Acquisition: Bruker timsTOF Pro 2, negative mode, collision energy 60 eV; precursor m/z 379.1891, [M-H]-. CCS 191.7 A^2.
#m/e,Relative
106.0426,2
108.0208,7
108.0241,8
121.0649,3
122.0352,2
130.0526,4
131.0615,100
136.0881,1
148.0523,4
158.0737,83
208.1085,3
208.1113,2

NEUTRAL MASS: 380.1961
PRECURSOR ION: C20H23N6O2-
FRAGMENTS: 158.0737 C9H8N3-; 131.0615 C8H7N2-; 108.0208 C4H2N3O-
FORMULA: C20H24N6O2
RDBE: 12
GROUPS: amide, methoxy, aniline nitrogen, benzene ring, piperidine, pyrazole, pyrimidine
SMILES: COCC(=O)Nc1c[nH]nc1C1CCCN(c2ncnc3ccc(C)cc23)C1
